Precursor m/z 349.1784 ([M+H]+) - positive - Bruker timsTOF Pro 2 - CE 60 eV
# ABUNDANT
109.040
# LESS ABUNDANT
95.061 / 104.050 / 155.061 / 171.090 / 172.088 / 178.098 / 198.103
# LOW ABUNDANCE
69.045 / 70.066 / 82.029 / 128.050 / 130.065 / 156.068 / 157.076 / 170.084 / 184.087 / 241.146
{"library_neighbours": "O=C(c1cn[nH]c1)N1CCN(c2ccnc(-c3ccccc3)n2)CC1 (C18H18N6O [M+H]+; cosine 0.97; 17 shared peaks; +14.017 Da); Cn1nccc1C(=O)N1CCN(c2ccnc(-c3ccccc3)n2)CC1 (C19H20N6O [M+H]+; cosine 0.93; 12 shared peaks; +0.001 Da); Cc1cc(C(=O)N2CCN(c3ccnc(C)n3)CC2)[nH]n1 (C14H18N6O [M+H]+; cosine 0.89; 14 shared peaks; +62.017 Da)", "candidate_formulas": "C17H29ClO5 (+2.2 ppm), C21H26F2S (-3.5 ppm), C19H20N6O (+3.6 ppm), C11H21F5N6O (+4.1 ppm), C16H24N6OS (-6.1 ppm); 51 CHNOPSFCl formulas within 10 ppm", "formula": "C19H20N6O", "precursor_ion": "C19H21N6O+", "smiles": "Cc1[nH]ncc1C(=O)N1CCN(c2ccnc(-c3ccccc3)n2)CC1", "name": "4-[4-(5-methyl-1H-pyrazole-4-carbonyl)piperazin-1-yl]-2-phenylpyrimidine"}
